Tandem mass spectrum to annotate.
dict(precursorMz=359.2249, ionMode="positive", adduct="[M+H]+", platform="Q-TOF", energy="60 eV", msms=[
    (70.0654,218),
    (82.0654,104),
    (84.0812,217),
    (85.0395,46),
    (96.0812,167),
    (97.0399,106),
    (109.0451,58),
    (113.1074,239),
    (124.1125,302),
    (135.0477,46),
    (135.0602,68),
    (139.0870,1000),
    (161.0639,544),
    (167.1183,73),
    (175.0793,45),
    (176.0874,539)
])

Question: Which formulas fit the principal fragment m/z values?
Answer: 176.0874 C11H11FN+, 161.0639 C10H8FN+, 139.0870 C7H11N2O+
Question: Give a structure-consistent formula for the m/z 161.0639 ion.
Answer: C10H8FN+
Question: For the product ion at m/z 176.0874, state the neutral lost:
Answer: C9H17N3O
Question: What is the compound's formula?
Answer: C20H27FN4O
Question: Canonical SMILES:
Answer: c1c(F)ccc2c(CCNC(=O)N3CCC(N4CCCC4)C3)cn(C)c12
